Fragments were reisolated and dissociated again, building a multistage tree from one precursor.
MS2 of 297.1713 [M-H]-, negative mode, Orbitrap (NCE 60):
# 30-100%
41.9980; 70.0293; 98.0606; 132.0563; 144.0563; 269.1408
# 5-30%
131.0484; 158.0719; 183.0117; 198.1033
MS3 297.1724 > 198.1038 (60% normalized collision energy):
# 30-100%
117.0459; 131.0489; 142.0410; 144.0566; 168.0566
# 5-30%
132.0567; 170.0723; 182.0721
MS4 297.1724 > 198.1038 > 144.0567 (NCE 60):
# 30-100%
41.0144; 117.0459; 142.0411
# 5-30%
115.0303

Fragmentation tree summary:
C17H21N4O- -(C5H9NO)-> C12H12N3- -(C4H6)-> C8H6N3-
{"formula": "C17H22N4O", "smiles": "N(C(=O)C1CCC1)C1CCN(c2nc3ccccc3[nH]2)CC1"}
